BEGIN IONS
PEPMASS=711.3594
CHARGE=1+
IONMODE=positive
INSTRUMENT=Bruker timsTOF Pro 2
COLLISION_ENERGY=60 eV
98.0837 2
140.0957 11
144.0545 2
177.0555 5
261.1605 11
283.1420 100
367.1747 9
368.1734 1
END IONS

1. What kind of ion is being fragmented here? [2M+Na]+
2. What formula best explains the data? C18H24N4O3
3. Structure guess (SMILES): Cc1noc(C2CN(C(=O)COc3ccc(C)c(C)c3)CCN2C)n1
